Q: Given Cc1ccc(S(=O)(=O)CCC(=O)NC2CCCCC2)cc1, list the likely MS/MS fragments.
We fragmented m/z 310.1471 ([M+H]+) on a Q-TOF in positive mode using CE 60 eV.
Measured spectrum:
65.039 (6, C5H5+), 67.054 (19, C5H7+), 72.044 (9, C3H6NO+), 77.039 (47, C6H5+), 83.086 (6, C6H11+), 91.055 (93, C7H7+), 95.049 (7, C6H7O+), 109.011 (4, C6H5S+), 111.027 (57, C6H7S+), 113.022 (4), 121.012 (2, C7H5S+), 122.019 (6, C7H6S+), 139.022 (100, C7H7OS+), 141.019 (8)
Ion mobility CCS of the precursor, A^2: 178.6
